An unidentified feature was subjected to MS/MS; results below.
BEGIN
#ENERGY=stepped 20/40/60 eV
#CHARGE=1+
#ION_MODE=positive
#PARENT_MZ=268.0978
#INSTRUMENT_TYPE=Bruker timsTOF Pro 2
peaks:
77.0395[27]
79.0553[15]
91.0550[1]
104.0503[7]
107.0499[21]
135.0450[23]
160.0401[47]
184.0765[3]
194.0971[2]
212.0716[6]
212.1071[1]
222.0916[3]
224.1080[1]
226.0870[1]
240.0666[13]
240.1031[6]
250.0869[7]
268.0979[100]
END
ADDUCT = [M+H-NH3]+
FORMULA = C16H16N2O3
SMILES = Cc1ccc(C(N)=O)c(NC(=O)c2ccoc2C2CC2)c1
